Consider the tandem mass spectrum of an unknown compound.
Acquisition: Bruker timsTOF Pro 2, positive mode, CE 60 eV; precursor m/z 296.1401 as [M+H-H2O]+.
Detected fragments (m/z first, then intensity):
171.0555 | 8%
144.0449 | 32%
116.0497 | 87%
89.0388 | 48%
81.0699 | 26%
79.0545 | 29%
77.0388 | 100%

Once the [M+H-H2O]+ adduct is accounted for, M = 296.1401 + 17.0033 = 313.1434 Da.
Note: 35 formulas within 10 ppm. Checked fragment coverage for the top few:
C10H19N9OS +0.2 ppm, 100%
C17H19N3O3 +2.4 ppm, 100%
C15H24NO4P -2.9 ppm, 100%
C12H20ClN7O +5.1 ppm, 100%
C11H20N7O2P +5.7 ppm, 100%
Candidate C17H19N3O3 preferred (+2.4 ppm, RDBE 10); candidates such as C10H19N9OS achieve the same coverage only with more heteroatom kinds.
With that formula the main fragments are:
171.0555 C10H7N2O+, loss of C7H11NO
81.0699 C6H9+, loss of C11H9N3O2
79.0545 C6H7+, loss of C11H11N3O2
77.0388 C6H5+, loss of C11H13N3O2; phenyl
Fragment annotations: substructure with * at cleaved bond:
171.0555 *c1cnc(Oc2ccccc2)cn1
81.0699 *CC1(*)CCCC1
79.0545 *c1ccccc1
77.0388 *c1ccccc1
ID: OC1(CNC(=O)c2cnc(Oc3ccccc3)cn2)CCCC1  FORMULA: C17H19N3O3
